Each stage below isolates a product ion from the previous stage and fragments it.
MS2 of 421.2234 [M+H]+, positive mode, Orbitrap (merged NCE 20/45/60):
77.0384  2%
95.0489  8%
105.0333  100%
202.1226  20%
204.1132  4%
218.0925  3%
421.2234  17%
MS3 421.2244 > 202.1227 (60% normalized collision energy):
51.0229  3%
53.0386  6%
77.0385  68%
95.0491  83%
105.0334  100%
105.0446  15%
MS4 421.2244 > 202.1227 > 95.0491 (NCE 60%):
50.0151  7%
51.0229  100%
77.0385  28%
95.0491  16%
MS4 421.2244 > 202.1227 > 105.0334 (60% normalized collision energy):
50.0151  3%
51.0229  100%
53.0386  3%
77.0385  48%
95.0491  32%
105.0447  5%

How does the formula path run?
C24H29N4O3+ -(C11H13N3O2)-> C13H16NO+ -(C7H9N)-> C6H7O+
C24H29N4O3+ -(C11H13N3O2)-> C13H16NO+ -(C6H11N)-> C7H5O+
Neutral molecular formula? C24H28N4O3. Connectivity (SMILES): COCCn1c(NC(=O)C2(C)CCCN(C(=O)c3ccccc3)C2)nc2ccccc21.
